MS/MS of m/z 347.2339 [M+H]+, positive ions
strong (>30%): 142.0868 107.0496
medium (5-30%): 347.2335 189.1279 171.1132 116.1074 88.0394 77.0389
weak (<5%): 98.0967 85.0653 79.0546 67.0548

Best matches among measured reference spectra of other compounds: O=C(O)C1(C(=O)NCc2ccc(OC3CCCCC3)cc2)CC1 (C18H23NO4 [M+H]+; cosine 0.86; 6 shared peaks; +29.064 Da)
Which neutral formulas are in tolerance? C13H30N8OS (+0.9 ppm), C20H30N2O3 (+2.8 ppm), C15H30F4N2O2 (+6.6 ppm), C25H30O (-8.8 ppm); 20 CHNOPSFCl formulas within 10 ppm
Chemical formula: C20H30N2O3
Precursor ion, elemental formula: C20H31N2O3+
Annotate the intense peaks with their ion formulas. 171.1132 C8H15N2O2+; 142.0868 C7H12NO2+; 107.0496 C7H7O+
Fingerprint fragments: 107.0496 = hydroxybenzyl; 77.0389 = phenyl
Report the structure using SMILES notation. C1C(O)CC1CN(C)C(=O)NCc1ccc(OC2CCCCC2)cc1
MS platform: Bruker timsTOF Pro 2
Which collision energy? stepped 20/40/60 eV
CCS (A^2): 196.4
